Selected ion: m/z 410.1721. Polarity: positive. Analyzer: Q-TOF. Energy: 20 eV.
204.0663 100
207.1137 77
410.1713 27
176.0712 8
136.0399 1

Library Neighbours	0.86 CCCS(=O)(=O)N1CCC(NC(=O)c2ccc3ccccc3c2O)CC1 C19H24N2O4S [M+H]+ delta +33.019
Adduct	[M+H]+
Neutral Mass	409.1638
Formula	C22H23N3O5
Fragments	207.1137 C11H15N2O2+, 204.0663 C11H10NO3+, 176.0712 C10H10NO2+
Rdbe	13
Groups	amide, benzene ring
Smiles	CN(C)C(=O)C1CN(C(=O)CCCn2c(=O)oc3ccccc32)c2ccccc2O1
